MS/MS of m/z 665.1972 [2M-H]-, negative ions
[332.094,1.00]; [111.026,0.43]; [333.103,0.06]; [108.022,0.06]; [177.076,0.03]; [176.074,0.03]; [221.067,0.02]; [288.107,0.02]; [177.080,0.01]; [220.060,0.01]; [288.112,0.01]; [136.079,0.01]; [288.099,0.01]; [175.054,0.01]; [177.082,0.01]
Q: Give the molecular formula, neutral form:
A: C17H16FNO5
Q: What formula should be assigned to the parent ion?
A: C34H31F2N2O10-
Q: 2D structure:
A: O=C(O)C1CCCN1C(=O)c1ccc(COc2ccc(F)cc2)o1
Q: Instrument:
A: Bruker timsTOF Pro 2
Q: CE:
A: stepped 20/40/60 eV
Q: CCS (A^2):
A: 241.8
